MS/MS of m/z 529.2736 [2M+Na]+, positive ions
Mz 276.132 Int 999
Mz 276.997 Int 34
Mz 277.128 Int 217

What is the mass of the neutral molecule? 253.1426. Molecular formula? C12H19N3O3. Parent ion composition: C24H38N6NaO6+. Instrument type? Bruker timsTOF Pro 2. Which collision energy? 20 eV. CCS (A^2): 243.6.
